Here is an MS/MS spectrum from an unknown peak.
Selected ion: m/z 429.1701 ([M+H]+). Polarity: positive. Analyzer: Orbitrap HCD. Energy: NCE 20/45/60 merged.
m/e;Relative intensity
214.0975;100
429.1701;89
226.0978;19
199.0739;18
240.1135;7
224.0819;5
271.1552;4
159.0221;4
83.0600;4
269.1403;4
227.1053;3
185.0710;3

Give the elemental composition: C20H24N6O3S. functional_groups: methoxy; sulfonamide; benzene ring; pyrazole. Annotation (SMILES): COc1ccccc1-c1ccc(N2CC(N(C)S(=O)(=O)c3c(C)n[nH]c3C)C2)nn1.
